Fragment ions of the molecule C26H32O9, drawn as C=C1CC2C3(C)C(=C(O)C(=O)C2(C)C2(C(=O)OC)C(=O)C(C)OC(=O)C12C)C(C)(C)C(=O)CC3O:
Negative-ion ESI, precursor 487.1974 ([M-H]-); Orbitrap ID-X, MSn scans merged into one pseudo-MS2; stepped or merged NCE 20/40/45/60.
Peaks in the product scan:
STRONG [over 30%] | 171.0296 [C7H7O5-]; 215.0705 [C13H11O3-]; 245.1170 [C15H17O3-]; 311.1270 [C19H19O4-]; 323.1632 [C21H23O3-]; 339.1578 [C21H23O4-]; 341.1734 [C21H25O4-]; 367.1527 [C22H23O5-]; 411.1429 [C23H23O7-]; 455.1695 [C25H27O8-]; 487.1956 [C26H31O9-]
MEDIUM [5 to 30%] | 177.0551 [C10H9O3-]; 200.0473 [C12H8O3-]; 223.0601 [C11H11O5-]; 326.1501 [C20H22O4-]; 443.1697 [C24H27O8-]
